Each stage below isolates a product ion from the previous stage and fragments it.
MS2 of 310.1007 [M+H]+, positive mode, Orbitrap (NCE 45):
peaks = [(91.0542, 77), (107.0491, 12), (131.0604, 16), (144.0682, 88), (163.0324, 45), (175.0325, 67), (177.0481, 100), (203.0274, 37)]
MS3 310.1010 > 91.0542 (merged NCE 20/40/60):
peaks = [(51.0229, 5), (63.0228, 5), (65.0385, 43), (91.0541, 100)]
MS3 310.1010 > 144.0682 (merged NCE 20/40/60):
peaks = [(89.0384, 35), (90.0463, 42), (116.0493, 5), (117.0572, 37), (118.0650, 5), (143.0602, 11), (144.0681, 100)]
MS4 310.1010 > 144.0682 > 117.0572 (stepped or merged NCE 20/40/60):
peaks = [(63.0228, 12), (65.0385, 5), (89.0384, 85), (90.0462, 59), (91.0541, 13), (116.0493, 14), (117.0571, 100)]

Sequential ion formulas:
C17H16N3OS+ -(C10H9N3OS)-> C7H7+
formula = C17H15N3OS
smiles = O=C(CSc1ncnc2ccccc12)NCc1ccccc1
